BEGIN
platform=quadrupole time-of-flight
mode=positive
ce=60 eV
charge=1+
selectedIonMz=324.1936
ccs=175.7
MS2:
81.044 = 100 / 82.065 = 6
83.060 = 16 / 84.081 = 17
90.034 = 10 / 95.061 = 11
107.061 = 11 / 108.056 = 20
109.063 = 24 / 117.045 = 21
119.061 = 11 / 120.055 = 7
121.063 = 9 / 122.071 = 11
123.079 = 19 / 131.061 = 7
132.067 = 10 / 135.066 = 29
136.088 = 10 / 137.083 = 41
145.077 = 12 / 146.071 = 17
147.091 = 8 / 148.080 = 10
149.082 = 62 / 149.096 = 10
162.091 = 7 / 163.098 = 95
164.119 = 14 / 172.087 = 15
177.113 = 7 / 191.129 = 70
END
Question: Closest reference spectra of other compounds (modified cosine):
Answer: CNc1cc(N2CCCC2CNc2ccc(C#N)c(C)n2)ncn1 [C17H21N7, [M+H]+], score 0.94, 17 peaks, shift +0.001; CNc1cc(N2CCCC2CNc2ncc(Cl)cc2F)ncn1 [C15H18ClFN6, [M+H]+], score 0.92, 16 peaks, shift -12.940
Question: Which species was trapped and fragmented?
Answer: [M+H]+
Question: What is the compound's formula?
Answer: C17H21N7
Question: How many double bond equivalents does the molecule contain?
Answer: 11
Question: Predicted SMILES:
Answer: CNc1cc(N2CCCC2CNc2cccc(CC#N)n2)ncn1
